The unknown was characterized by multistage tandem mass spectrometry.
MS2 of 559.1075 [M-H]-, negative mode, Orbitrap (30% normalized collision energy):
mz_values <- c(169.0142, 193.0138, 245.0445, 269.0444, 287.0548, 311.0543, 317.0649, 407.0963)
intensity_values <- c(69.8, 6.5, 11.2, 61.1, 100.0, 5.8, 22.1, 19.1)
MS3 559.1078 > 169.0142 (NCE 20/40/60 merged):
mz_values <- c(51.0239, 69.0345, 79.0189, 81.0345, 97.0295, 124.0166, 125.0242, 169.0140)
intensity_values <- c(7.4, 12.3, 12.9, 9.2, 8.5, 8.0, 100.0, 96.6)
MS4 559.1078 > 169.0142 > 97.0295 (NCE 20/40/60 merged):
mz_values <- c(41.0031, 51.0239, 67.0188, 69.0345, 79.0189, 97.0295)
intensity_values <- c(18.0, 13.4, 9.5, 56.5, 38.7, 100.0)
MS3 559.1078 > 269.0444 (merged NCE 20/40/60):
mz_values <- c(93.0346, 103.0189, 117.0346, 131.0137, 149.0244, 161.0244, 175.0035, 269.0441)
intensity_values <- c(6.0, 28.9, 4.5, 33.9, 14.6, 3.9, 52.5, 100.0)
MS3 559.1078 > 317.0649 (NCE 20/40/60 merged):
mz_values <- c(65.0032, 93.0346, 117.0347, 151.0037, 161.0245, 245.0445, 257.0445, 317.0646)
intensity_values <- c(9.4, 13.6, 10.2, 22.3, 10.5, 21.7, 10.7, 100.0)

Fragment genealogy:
C26H23O14- -(C19H18O9)-> C7H5O5- -(C2O3)-> C5H5O2-
C26H23O14- -(C11H14O9)-> C15H9O5-
C26H23O14- -(C10H10O7)-> C16H13O7-
Which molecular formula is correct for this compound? C26H24O14
What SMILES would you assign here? O=C(OC1C(c2c(O)cc(O)c(C(=O)c3ccc(O)cc3)c2O)OC(CO)C(O)C1O)c1cc(O)c(O)c(O)c1
